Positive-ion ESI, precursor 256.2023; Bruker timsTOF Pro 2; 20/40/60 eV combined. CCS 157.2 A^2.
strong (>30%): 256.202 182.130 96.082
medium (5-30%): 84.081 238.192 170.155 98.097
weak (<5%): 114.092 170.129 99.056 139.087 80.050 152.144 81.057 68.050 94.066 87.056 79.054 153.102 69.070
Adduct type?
[M+H]+
Major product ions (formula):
238.192 C13H24N3O+, 182.130 C9H16N3O+, 170.155 C10H20NO+, 96.082 C6H10N+, 84.081 C5H10N+
Calculated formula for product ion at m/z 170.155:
C10H20NO+
What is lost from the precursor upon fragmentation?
H2O (water) to 238.192
What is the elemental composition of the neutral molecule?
C13H25N3O2
Annotated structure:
CC(C)(O)CCN1CCCC(N2CCNC2=O)C1
